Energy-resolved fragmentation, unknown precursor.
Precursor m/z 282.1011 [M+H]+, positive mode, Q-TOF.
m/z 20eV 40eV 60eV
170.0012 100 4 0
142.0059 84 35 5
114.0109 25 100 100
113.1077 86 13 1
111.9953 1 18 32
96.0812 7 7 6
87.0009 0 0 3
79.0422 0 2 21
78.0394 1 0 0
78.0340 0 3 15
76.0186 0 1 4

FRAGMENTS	142.0059 C6H5ClNO+; 114.0109 C5H5ClN+; 113.1077 C6H13N2+; 111.9953 C5H3ClN+; 79.0422 C5H5N+; 78.0340 C5H4N+
FORMULA	C13H16ClN3O2
SMILES	CC(C)CCc1noc(Cn2ccc(Cl)cc2=O)n1
NAME	4-chloro-1-{[3-(3-methylbutyl)-1,2,4-oxadiazol-5-yl]methyl}-1,2-dihydropyridin-2-one
